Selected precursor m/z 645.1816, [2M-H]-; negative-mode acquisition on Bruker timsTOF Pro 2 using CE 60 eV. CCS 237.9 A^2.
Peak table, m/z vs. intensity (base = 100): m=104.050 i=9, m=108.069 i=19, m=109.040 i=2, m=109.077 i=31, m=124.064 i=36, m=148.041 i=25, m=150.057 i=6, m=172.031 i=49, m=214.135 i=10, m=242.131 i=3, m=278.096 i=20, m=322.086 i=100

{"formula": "C14H17N3O4S", "groups": "carboxylic acid, aniline nitrogen, sulfonamide, benzene ring, imidazole", "smiles": "Cc1ccc(NS(=O)(=O)c2c[nH]c(C(C)C)n2)cc1C(=O)O"}
